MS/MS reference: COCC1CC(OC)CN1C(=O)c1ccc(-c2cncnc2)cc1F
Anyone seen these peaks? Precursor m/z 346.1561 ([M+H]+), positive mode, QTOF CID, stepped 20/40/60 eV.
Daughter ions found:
# HIGH (>30%)
346.1557 / 174.0591
# MID (5-30%)
173.0514
# LOW (<5%)
201.0456 / 68.0492 / 262.0970
